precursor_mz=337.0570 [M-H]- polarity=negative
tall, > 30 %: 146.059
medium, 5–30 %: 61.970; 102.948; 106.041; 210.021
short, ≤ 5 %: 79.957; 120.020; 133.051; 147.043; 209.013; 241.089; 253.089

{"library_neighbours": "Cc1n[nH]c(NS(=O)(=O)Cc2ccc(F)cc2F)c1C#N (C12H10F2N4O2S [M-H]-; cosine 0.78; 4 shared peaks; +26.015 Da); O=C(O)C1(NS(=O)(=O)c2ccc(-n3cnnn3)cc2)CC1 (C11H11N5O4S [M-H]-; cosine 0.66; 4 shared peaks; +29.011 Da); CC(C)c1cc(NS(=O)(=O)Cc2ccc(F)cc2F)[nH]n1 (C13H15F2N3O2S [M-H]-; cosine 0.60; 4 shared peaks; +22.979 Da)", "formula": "C14H12F2N4O2S", "groups": "sulfonamide; benzene ring; pyrazole; pyrimidine; aryl fluoride", "smiles": "Cc1cc2ncc(NS(=O)(=O)Cc3cc(F)ccc3F)cn2n1", "instrument": "Orbitrap ID-X", "collision_energy": "45% (normalized)"}
